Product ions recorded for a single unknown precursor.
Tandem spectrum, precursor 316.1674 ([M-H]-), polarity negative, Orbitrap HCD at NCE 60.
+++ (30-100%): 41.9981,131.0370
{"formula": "C17H23N3O3", "smiles": "Cc1noc(-c2ccccc2)c1NC(=O)NC(C)(C)C(C)(C)O"}
